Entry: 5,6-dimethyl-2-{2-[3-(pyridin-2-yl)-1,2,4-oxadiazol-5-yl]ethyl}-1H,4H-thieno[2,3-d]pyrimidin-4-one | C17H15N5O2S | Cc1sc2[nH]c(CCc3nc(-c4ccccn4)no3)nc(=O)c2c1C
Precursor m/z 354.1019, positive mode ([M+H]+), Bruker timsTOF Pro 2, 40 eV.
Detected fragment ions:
1) 78.0344(0.04) = C5H4N+
2) 105.0454(0.14)
3) 120.0564(0.17) = C6H6N3+
4) 126.0381(0.06)
5) 154.0332(0.22)
6) 164.0538(0.05)
7) 166.0331(0.12)
8) 174.0685(0.02)
9) 189.0492(0.08) = C10H9N2S+
10) 193.0440(0.27) = C9H9N2OS+
11) 195.0595(0.05) = C9H11N2OS+
12) 196.0568(0.03)
13) 205.0439(0.07) = C10H9N2OS+
14) 207.0593(1.00) = C10H11N2OS+
15) 233.0386(0.21)
16) 235.0544(0.40)
